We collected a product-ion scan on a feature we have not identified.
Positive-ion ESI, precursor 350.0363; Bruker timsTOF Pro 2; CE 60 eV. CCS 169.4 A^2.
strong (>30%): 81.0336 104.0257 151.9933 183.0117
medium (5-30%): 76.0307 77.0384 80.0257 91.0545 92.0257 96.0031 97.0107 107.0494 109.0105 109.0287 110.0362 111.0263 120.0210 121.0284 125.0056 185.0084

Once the [M+H]+ adduct is accounted for, M = 350.0363 - 1.0073 = 349.0290 Da.
formula_candidates=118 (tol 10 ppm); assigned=C15H12ClN3O3S; error=+0.7 ppm; rdbe=11
Fragment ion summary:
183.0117 C8H7O3S+, loss of C7H6ClN3
109.0105 C6H5S+, loss of C9H8ClN3O3
107.0494 C7H7O+, loss of C8H6ClN3O2S
97.0107 C5H5S+, loss of C10H8ClN3O3
96.0031 C5H4S+, loss of C10H9ClN3O3
77.0384 C6H5+, loss of C9H8ClN3O3S; phenyl
76.0307 C6H4+, loss of C9H9ClN3O3S
Annotated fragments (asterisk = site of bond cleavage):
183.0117 *C(=O)c1ccccc1S(C)(=O)=O
107.0494 *C(=O)c1ccccc1*
77.0384 *c1ccccc1*
76.0307 *c1ccccc1*
Formula C15H12ClN3O3S - structure CS(=O)(=O)c1ccccc1C(=O)Nc1nc2c(Cl)cccc2[nH]1.
